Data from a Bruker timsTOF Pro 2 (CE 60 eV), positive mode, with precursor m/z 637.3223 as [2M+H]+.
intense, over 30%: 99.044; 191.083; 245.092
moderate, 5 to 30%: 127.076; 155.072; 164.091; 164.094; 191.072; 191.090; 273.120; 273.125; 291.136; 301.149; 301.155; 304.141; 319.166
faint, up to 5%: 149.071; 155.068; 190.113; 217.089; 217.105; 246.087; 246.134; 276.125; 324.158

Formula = C17H22N2O4
Fragments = 319.166 C17H23N2O4+; 245.092 C13H13N2O3+; 191.083 C10H11N2O2+; 127.076 C7H11O2+; 99.044 C5H7O2+
Smiles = CCOC(=O)C1(C(=O)Nc2ccc3c(c2)N(C)CCO3)CCC1
Name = ethyl 1-[(4-methyl-3,4-dihydro-2H-1,4-benzoxazin-6-yl)carbamoyl]cyclobutane-1-carboxylate
